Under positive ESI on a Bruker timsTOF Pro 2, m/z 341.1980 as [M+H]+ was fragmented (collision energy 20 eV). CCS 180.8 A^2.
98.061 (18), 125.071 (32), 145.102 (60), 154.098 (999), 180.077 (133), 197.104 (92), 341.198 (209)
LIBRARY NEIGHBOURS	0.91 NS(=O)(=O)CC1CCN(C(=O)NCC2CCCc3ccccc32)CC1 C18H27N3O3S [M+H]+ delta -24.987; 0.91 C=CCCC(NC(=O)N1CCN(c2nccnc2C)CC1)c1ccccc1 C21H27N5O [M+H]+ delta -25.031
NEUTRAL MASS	340.1899
CANDIDATE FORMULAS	C19H24N4O2 (+2.3 ppm), C14H24F4N4O (+6.2 ppm), C14H22F2N8 (-8.3 ppm); 37 CHNOPSFCl formulas within 10 ppm
FORMULA	C19H24N4O2
FRAGMENTS	197.104 C8H13N4O2+, 180.077 C8H10N3O2+, 154.098 C7H12N3O+, 145.102 C11H13+, 125.071 C6H9N2O+
SMILES	Cc1noc(C2CCN(C(=O)NC3CCc4ccccc4CC3)C2)n1
